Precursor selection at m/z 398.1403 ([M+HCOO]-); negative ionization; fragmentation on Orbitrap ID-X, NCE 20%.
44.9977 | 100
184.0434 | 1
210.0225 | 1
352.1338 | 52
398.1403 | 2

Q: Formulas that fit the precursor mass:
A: C13H24FN3O5S (+0.1 ppm), C16H21ClFN5O (+0.7 ppm), C14H17F2N7O2 (+2.6 ppm), C10H22F3N3O7 (+3.2 ppm), C16H23N3O4S (+3.3 ppm); 32 CHNOPSFCl formulas within 5 ppm
Q: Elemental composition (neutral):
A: C16H23N3O4S
Q: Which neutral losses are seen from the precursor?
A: CH2O2 (formic acid from the adduct) to 352.1338
Q: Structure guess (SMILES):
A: CC(CN1CCCC1=O)NC(=O)NCc1ccc(S(C)(=O)=O)cc1
